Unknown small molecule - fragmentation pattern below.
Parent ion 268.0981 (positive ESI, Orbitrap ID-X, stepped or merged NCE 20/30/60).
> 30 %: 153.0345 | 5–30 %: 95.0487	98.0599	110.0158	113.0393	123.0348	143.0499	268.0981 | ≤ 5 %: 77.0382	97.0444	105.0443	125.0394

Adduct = [M+H]+
Formula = C13H14FNO4
Smiles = COc1cc(C(=O)N2CCC(C(=O)O)C2)ccc1F
